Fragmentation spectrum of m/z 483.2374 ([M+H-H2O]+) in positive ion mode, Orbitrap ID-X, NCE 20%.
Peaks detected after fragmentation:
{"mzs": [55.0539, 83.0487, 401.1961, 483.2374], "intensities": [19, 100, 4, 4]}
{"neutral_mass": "500.2410", "formula": "C28H36O8", "np_class": "Shikimates and Phenylpropanoids; Lignans; Dibenzocyclooctadienes lignans", "smiles": "CC=C(C)C(=O)Oc1c(OC)c(OC)cc2c1-c1c(cc(OC)c(OC)c1OC)CC(C)(O)C(C)C2", "main_family": "Schisandraceae"}
